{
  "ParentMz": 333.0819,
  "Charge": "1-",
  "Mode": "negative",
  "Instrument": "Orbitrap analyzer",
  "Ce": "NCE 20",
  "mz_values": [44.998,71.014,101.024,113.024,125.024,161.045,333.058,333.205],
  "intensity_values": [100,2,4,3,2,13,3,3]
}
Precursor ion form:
[M+HCOO]-
Which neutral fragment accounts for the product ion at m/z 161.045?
C7H8O5
Signature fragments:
113.024 = hexuronic-acid or hexose ring fragment
What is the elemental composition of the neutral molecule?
C12H16O8
Is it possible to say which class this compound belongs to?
Organooxygen compounds / Carbohydrates and carbohydrate conjugates
Candidate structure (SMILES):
Cc1occc(=O)c1OC1OC(CO)C(O)C(O)C1O
Molecule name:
Dianthoside
